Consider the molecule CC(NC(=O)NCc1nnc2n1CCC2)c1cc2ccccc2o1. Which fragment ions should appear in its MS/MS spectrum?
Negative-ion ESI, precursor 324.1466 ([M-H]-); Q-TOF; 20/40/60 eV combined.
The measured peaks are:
abundant (>30%)	119.051 [C8H7O-]	160.077 [C10H10NO-]	218.105
less abundant (5-30%)	96.033	324.145 [C17H18N5O2-]
low abundance (<5%)	93.034	117.035 [C8H5O-]	191.097
